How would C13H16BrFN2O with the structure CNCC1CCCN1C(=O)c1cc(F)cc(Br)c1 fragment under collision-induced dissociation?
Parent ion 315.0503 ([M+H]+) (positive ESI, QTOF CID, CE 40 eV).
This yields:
strong (>30%): 284.008 [C12H12BrFNO+] 200.936 [C7H3BrFO+]
medium (5-30%): 172.941 [C6H3BrF+]
weak (<5%): 213.967 [C8H6BrFN+] 186.956
Ion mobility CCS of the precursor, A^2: 166.7
